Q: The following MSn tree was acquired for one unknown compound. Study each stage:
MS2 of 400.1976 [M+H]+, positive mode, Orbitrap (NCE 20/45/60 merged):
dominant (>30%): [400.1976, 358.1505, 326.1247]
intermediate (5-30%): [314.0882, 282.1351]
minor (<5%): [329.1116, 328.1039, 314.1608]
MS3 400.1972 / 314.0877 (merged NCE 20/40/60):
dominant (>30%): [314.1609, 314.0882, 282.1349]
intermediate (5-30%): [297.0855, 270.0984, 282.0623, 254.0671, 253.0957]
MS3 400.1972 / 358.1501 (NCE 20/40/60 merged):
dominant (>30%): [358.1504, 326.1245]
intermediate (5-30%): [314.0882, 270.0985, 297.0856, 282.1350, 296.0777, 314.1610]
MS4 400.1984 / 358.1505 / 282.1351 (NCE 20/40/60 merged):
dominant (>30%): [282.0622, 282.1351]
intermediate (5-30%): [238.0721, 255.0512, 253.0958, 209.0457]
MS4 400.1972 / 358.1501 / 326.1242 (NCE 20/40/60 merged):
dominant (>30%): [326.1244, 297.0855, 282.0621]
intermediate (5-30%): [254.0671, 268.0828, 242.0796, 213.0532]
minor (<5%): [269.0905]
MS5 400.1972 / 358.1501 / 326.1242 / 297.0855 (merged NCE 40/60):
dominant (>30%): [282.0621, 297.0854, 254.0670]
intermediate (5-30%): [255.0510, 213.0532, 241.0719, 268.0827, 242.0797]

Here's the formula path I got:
C20H26N5O4+, minus C6H14 gives C14H12N5O4+
C20H26N5O4+, minus C3H6 gives C17H20N5O4+, minus C2H4O3 gives C15H16N5O+
C20H26N5O4+, minus C3H6 gives C17H20N5O4+, minus CH4O gives C16H16N5O3+, minus C2H5 gives C14H11N5O3+
{"formula": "C20H25N5O4", "smiles": "CCC1C(=O)N(C)c2cnc(Nc3ccc(C(=O)O)cc3OC)nc2N1C(C)C"}
